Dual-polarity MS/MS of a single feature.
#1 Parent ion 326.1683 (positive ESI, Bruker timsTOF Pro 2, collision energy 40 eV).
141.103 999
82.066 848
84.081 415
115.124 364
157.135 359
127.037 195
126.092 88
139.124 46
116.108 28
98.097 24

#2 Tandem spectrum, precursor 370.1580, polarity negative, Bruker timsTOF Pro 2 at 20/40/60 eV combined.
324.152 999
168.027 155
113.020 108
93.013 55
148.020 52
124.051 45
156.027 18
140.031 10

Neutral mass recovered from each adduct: 325.1610 from 326.1683 as [M+H]+, 325.1598 from 370.1580 as [M+HCOO]-.
Formula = C16H21F2N3O2
Fragments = from the [M+HCOO]- precursor, 324.152 C16H20F2N3O2-; 168.027 C8H4F2NO-; 148.020 C8H3FNO-; 113.020 C6H3F2-; 93.013 C6H2F-
Smiles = O=C(NCc1cc(F)ccc1F)N(C)CC1CCN(C(C)=O)C1
